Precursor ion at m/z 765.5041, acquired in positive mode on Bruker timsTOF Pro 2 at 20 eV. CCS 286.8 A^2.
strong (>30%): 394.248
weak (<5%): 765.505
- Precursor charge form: [2M+Na]+
- Elemental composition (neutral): C22H33N3O2
